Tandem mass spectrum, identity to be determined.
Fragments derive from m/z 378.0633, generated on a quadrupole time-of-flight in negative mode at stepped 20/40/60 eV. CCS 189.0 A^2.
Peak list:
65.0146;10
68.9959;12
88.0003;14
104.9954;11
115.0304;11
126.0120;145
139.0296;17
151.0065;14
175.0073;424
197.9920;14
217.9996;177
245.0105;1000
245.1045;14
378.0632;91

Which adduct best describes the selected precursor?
[M-H]-
Neutral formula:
C18H13ClF3N3O
In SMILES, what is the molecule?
c1(-n2ncc(C(=O)Nc3ccccc3C)c2C(F)(F)F)ccc(Cl)cc1
